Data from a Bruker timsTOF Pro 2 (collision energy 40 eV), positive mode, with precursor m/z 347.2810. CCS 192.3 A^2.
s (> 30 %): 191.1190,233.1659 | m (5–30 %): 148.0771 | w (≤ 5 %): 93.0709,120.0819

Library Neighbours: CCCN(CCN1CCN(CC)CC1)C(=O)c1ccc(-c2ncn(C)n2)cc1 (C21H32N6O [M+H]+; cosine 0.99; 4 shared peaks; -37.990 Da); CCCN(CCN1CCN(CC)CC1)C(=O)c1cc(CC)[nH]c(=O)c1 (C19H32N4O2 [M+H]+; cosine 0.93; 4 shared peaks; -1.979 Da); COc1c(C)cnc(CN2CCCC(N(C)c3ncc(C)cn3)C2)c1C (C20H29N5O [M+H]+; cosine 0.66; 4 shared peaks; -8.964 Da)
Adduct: [M+H]+
Formula: C20H34N4O
Smiles: CCCN(CCN1CCN(CC)CC1)C(=O)c1ccc(CC)nc1C
